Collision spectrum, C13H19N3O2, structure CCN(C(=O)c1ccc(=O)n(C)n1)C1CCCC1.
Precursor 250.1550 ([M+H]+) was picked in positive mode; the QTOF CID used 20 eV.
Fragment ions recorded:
- 137.0352 (87)
- 164.0827 (6)
- 182.0932 (100)
- 250.1560 (12)
CCS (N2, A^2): 158.8
